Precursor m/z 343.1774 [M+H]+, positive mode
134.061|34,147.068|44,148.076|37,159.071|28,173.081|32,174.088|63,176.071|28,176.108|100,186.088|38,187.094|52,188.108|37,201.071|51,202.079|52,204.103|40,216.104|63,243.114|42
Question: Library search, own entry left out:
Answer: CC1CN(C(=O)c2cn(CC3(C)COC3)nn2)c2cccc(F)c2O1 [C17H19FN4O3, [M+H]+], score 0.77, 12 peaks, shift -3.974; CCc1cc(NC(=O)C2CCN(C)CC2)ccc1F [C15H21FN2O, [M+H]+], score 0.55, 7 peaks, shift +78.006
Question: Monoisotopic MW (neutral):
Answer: 342.1692
Question: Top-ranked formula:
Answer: C18H22N4O3
Question: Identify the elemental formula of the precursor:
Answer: C18H23N4O3+
Question: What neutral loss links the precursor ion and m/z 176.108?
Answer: C7H9N3O2
Question: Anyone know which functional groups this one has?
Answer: amide; benzene ring
Question: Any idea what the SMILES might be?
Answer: Cc1ccc2c(c1)N(C(=O)c1cn(CC3(C)COC3)nn1)CC(C)O2
Question: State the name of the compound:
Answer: 2,6-dimethyl-4-{1-[(3-methyloxetan-3-yl)methyl]-1H-1,2,3-triazole-4-carbonyl}-3,4-dihydro-2H-1,4-benzoxazine
Question: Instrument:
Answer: Bruker timsTOF Pro 2
Question: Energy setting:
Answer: 40 eV
Question: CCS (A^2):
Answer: 179.1
